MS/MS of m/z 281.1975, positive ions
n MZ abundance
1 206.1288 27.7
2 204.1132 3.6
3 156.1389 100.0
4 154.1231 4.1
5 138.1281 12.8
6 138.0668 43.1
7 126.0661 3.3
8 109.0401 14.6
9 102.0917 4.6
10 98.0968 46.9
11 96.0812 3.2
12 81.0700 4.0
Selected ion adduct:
[M+H]+
Neutral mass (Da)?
280.1899
Possible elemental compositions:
C14H24N4O2 (+1.1 ppm), C12H29N2O3P (-4.8 ppm), C13H29ClN2O2 (-5.5 ppm), C13H28O6 (+5.8 ppm), C12H23F3N4 (+9.8 ppm); 7 CHNOPSFCl formulas within 10 ppm
What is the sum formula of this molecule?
C14H24N4O2
Write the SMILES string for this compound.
COc1ccnc(NCC2CCN(CC(C)O)CC2)n1
Instrument:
Bruker timsTOF Pro 2
CE:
40 eV
Collision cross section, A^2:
163.9
